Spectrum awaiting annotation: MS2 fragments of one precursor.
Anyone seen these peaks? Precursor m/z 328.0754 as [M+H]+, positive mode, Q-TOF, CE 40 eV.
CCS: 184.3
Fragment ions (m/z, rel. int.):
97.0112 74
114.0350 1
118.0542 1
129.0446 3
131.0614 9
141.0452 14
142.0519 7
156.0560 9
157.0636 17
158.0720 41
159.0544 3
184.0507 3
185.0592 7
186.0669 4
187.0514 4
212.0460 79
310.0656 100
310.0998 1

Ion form [M+H]+; neutral M computed as 328.0754 - 1.0073 = 327.0681.
For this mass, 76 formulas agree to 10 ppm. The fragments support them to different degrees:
C9H13N9OS2 -1.0 ppm, 100%
C16H13N3O3S +1.1 ppm, 100%
C11H8F3N7O2 -3.2 ppm, 100%
On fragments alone C16H13N3O3S and C9H13N9OS2 are a draw. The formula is C16H13N3O3S (+1.1 ppm, RDBE 12).
How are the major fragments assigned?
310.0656 C16H12N3O2S+, loss of water (H2O)
212.0460 C11H6N3O2+, loss of C5H8OS
158.0720 C9H8N3+, loss of C7H6O3S
141.0452 C9H5N2+, loss of C7H9NO3S
97.0112 C5H5S+, loss of C11H9N3O3
Rough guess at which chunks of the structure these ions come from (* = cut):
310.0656 *C(=O)c1ccn(-c2ccc(NC(=O)Cc3cccs3)cc2)n1
212.0460 *C(=O)Nc1ccc(-n2ccc(C(*)=O)n2)cc1
158.0720 *Nc1ccc(-n2ccc(*)n2)cc1
141.0452 *c1ccc(-n2ccc(*)n2)cc1
The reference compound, O=C(Cc1cccs1)Nc1ccc(-n2ccc(C(=O)O)n2)cc1, has the formula C16H13N3O3S.
